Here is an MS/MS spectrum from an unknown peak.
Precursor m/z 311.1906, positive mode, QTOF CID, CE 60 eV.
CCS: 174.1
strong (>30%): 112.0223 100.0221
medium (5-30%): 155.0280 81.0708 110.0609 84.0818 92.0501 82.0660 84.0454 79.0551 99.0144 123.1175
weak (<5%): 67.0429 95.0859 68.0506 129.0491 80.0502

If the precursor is [M+H]+, then M = 311.1906 - 1.0073 = 310.1833 Da.
Mass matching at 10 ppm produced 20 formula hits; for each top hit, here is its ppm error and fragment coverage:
C12H27FN4O2S -1.8 ppm, 27%
C15H26N4OS +1.9 ppm, 79%
C13H31N2O2PS -3.4 ppm, 30%
C8H23FN10S +6.9 ppm, 58%
C16H27N2O2P +7.4 ppm, 22%
Evidence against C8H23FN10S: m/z 123.1175 is matched only by C9H15+ from C15H26N4OS.
Final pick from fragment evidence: C15H26N4OS, at +1.9 ppm, RDBE 5.
Here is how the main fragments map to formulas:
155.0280 C6H7N2OS+, loss of C9H20N2
112.0223 C5H6NS+, loss of C10H21N3O
110.0609 C6H8NO+, loss of C9H19N3S
100.0221 C4H6NS+, loss of C11H21N3O
92.0501 C6H6N+, loss of C9H21N3OS
84.0818 C5H10N+, loss of C10H17N3OS; tetrahydropyridinium (piperidine type)
84.0454 C4H6NO+, loss of C11H21N3S
82.0660 C5H8N+, loss of C10H19N3OS
81.0708 C6H9+, loss of C9H18N4OS
Proposed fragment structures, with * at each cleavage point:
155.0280 *C(=O)NCCc1nccs1
112.0223 *CCc1nccs1
100.0221 *Cc1nccs1
Taken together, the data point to c1(CCNC(=O)NC2CC(C)(C)NC(C)(C)C2)nccs1 (C15H26N4OS).
